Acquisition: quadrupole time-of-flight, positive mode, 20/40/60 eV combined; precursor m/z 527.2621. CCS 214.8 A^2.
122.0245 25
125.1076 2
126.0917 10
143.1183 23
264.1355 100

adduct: [2M+H]+
formula: C13H17N3O3
smiles: NC(=O)CC1CCN(C(=O)c2ccc(O)nc2)CC1
